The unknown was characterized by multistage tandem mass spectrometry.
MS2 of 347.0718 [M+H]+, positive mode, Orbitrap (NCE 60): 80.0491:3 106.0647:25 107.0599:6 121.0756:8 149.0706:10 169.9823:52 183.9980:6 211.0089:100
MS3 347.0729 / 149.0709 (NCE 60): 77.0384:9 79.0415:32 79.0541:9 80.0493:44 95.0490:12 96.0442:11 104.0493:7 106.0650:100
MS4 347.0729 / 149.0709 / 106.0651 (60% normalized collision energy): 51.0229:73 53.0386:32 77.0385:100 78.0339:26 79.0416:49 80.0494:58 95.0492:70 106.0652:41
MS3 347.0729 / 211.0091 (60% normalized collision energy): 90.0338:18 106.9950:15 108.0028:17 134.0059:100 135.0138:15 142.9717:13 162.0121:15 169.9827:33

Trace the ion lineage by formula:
C16H16ClN4OS+, minus C8H7ClN2S gives C8H9N2O+, minus CHNO gives C7H8N+
C16H16ClN4OS+, minus C7H8N2O gives C9H8ClN2S+
FORMULA: C16H15ClN4OS
SMILES: CN(CC(=O)NCc1ccncc1)c1nc2c(Cl)cccc2s1
